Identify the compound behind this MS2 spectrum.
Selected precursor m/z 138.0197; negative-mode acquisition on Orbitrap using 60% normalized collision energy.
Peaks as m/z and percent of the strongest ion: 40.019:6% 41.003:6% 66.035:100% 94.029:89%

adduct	[M-H]-
neutral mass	139.0269
fragments	94.029 C5H4NO-, 66.035 C4H4N-
formula	C6H5NO3
np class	Amino acids and Peptides / Small peptides
groups	carboxylic acid; phenol; pyridine
smiles	O=C(O)c1ncccc1O
name	3-HYDROXYPICOLINIC ACID
reported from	Streptomyces virginiae, Aloe africana
